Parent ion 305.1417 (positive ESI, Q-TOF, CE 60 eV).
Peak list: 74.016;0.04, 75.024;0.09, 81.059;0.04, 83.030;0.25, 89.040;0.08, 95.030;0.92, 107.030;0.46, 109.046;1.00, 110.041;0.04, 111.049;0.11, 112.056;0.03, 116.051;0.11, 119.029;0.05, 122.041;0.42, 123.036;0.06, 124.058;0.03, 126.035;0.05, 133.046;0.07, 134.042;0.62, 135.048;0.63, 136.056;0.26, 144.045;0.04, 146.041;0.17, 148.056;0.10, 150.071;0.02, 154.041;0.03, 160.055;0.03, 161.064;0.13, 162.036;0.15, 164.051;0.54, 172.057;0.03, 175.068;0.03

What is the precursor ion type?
[M+H]+
Elemental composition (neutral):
C15H17FN4O2
Elucidated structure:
C1(C)CN(C(=O)c2cn(-c3ccc(F)cc3)nn2)CC(C)O1
